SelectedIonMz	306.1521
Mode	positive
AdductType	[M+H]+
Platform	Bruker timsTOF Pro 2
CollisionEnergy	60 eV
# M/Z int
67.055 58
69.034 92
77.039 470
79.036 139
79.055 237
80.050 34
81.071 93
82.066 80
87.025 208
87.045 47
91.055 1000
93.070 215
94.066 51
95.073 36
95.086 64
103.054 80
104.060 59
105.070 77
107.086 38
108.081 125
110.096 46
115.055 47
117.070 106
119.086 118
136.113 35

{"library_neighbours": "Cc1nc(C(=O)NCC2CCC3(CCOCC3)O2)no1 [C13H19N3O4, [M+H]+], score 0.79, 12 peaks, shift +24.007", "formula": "C14H21F2NO4", "precursor_ion": "C14H22F2NO4+", "rdbe": "4", "smiles": "CCC(F)(F)C(=O)N1CCC(C2CCC(C(=O)O)O2)CC1"}
